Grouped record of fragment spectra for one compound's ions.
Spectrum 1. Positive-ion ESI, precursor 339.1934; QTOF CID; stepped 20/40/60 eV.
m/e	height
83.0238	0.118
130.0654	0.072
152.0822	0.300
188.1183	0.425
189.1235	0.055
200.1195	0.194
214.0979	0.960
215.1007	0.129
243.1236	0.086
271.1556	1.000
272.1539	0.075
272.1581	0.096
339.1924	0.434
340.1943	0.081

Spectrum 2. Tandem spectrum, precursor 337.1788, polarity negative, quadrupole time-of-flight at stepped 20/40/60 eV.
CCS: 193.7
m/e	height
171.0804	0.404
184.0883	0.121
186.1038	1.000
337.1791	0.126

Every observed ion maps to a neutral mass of 338.1861 from 339.1934 as [M+H]+, 338.1861 from 337.1788 as [M-H]-.
Assigned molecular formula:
C18H22N6O
Fragmentation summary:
from the [M+H]+ precursor, 271.1556 C15H19N4O+, 214.0979 C12H12N3O+, 188.1183 C11H14N3+, 152.0822 C7H10N3O+, 83.0238 C3H3N2O+
Output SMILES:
Cc1ccccc1-c1cc(NC(=O)NCCCn2ccnc2)n(C)n1
